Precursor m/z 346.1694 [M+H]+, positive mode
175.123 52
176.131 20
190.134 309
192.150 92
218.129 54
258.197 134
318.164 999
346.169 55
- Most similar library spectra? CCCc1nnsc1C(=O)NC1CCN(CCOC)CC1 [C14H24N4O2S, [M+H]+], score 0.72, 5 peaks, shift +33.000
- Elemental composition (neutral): C17H23N5OS
- Determine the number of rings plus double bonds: 9
- Connectivity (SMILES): CCCc1nnsc1C(=O)NCC1CCN(c2ccncc2)CC1
- MS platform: Orbitrap ID-X
- CE: 20% (normalized)
